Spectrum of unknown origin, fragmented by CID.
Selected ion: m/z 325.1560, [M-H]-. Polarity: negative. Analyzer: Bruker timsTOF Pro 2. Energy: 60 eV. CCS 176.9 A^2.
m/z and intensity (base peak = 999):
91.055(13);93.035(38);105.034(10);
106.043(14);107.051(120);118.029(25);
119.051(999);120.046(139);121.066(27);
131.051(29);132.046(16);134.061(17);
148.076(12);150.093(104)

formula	C19H22N2O3
smiles	Cc1ccc2c(c1)C(NC(=O)N(C)C(C)c1cccc(O)c1)CO2
